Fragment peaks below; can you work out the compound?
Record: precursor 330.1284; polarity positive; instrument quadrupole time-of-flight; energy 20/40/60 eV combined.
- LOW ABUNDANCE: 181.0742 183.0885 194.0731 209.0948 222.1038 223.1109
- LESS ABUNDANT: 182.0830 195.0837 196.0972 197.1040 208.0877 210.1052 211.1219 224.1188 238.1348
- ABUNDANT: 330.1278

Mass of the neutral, [M+H]+ basis: 330.1284 - 1.0073 = 329.1211 Da
Of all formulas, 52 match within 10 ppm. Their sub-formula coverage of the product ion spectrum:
C15H24NO3PS -1.0 ppm, 97%
C17H19N3O2S +4.0 ppm, 100%
C12H25FNO4PS -4.5 ppm, 94%
C9H23N5O4S2 +6.0 ppm, 92%
C12H17F2N7S -7.0 ppm, 90%
Formula C17H19N3O2S matches the most product ion signal (+4.0 ppm, 10 rings plus double bonds).
Explained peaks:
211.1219 C14H15N2+, loss of C3H5NO2S
197.1040 C13H13N2+, loss of C4H7NO2S
196.0972 C13H12N2+, loss of C4H8NO2S
183.0885 C12H11N2+, loss of C5H9NO2S
182.0830 C12H10N2+, loss of C5H10NO2S
Answer: C17H19N3O2S, Cc1cc(C)c2ncc(C#N)c(N3CCS(=O)(=O)C(C)C3)c2c1
